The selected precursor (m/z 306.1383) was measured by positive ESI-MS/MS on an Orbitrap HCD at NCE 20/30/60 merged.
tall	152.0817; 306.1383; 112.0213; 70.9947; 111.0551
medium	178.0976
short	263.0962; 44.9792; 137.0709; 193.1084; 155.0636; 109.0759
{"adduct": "[M+H]+", "neutral_mass": "305.1310", "formula": "C14H19N5OS", "smiles": "COc1cc(N2CCN(Cc3csc(C)n3)CC2)ncn1", "name": "4-methoxy-6-{4-[(2-methyl-1,3-thiazol-4-yl)methyl]piperazin-1-yl}pyrimidine"}
